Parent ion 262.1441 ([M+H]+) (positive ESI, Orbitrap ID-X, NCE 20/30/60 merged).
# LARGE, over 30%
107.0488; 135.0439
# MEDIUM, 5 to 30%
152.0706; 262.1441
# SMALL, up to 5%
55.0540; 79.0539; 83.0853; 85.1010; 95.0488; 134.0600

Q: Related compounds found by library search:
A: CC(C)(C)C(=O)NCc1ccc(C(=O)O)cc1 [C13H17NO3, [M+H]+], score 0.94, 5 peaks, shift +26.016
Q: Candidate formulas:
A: C15H19NO3 (+1.3 ppm), C8H19N7OS (-1.4 ppm), C13H21F2NS (+2.1 ppm), C12H20FNO4 (-3.1 ppm), C10H20ClN5O (+4.5 ppm)
Q: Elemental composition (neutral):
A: C15H19NO3
Q: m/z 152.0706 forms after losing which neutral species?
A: C7H10O
Q: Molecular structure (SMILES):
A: O=C(O)c1ccc(CNC(=O)CCC2CCC2)cc1
